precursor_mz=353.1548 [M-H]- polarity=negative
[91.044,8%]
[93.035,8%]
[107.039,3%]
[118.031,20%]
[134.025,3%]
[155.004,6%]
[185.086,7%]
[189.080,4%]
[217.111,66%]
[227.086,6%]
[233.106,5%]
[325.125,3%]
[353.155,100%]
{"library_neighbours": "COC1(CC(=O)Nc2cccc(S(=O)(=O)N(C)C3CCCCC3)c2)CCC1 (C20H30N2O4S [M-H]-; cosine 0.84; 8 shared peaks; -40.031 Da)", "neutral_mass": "354.1613", "formula": "C17H26N2O4S", "fragments": "227.086 C10H15N2O2S-; 217.111 C13H15NO2-; 189.080 C11H11NO2-; 155.004 C6H5NO2S-; 118.031 C7H4NO-; 107.039 C6H5NO-; 93.035 C6H5O-; 91.044 C6H5N-", "rdbe": "6", "smiles": "COC1(CC(=O)Nc2ccc(S(=O)(=O)N(C)C(C)C)cc2)CCC1", "instrument": "Bruker timsTOF Pro 2", "collision_energy": "20/40/60 eV combined", "ccs": "190.3"}
